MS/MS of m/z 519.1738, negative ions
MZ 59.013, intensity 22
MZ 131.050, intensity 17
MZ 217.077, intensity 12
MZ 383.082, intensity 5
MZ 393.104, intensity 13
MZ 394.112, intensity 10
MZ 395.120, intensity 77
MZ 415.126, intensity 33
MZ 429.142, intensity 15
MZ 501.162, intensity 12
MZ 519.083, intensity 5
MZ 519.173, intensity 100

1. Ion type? [M-H]-
2. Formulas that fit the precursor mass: C26H27F3N2O6 (-2.0 ppm), C17H29F5N8OS2 (-2.9 ppm), C28H29F4O3P (+3.9 ppm), C12H33ClF3N10O3PS (-4.9 ppm); 219 CHNOPSFCl formulas within 5 ppm
3. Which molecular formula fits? C26H27F3N2O6
4. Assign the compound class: Indoles and derivatives / N-alkylindoles
5. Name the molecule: Tezacaftor
6. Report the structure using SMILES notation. CC(C)(CO)c1cc2cc(NC(=O)C3(c4ccc5c(c4)OC(F)(F)O5)CC3)c(F)cc2n1CC(O)CO
7. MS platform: Orbitrap ID-X, MSn scans merged into one pseudo-MS2
8. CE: NCE 20/30/40/60 merged
